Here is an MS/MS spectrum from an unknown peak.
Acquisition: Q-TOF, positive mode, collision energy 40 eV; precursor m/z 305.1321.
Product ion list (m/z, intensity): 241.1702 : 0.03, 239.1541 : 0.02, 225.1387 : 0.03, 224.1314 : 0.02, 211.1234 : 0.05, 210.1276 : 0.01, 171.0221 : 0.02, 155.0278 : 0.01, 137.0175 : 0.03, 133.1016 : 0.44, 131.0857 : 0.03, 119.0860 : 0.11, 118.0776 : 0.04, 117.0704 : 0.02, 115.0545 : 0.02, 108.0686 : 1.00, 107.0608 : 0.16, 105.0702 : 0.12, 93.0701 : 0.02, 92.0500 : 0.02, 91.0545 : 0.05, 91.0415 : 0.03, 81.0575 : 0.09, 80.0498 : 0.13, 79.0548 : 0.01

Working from [M+H]+: M = 305.1321 - 1.0073 = 304.1248 Da.
Entry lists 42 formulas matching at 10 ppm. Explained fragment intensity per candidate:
C16H20N2O2S +0.9 ppm, 100%
C13H21FN2O3S -2.9 ppm, 98%
C11H15F3N6O -3.7 ppm, 96%
Coverage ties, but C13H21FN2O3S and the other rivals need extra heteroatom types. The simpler C16H20N2O2S is right (+0.9 ppm; RDBE 8).
Interpreting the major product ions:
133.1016 C10H13+, loss of C6H8N2O2S
119.0860 C9H11+, loss of C7H10N2O2S
118.0776 C9H10+, loss of C7H11N2O2S
108.0686 C6H8N2+, loss of C10H13O2S
107.0608 C6H7N2+, loss of C10H14O2S
91.0415 C6H5N+, loss of C10H16NO2S
80.0498 C5H6N+, loss of C11H15NO2S
Observed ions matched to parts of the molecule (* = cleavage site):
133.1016 *c1c(C)c(C)cc(C)c1C
108.0686 *Nc1ncccc1C
107.0608 *Nc1ncccc1C
91.0415 *c1ncccc1C
Annotation: Cc1cccnc1NS(=O)(=O)c1c(C)c(C)cc(C)c1C, C16H20N2O2S
